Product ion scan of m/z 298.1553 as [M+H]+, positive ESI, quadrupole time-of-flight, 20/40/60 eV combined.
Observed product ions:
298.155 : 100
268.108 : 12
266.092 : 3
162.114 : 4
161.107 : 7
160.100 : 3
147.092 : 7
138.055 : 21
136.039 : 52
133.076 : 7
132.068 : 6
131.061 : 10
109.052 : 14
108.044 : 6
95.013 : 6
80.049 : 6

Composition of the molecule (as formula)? C17H19N3O2
Functional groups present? amide, aniline nitrogen, benzene ring, pyridine
Please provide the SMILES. CCN1CCN(C(=O)c2ccc(=O)n(C)c2)c2ccccc21
